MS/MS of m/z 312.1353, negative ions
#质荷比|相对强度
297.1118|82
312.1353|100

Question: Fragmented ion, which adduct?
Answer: [M-H]-
Question: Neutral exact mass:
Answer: 313.1426
Question: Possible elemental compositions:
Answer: C17H19N3O3 (-0.2 ppm), C8H21FN7O3P (-0.6 ppm), C14H23ClF3NO (+1.8 ppm), C10H25ClN5O2P (-2.8 ppm), C14H20FN3O4 (-3.9 ppm); 17 CHNOPSFCl formulas within 5 ppm
Question: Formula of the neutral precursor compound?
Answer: C17H19N3O3
Question: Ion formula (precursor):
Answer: C17H18N3O3-
Question: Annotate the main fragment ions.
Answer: 297.1118 C16H15N3O3-
Question: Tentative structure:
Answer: COc1cc2cc(C(=O)NCCn3cccc3)[nH]c2cc1OC
Question: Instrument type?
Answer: Orbitrap ID-X
Question: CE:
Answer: NCE 20%
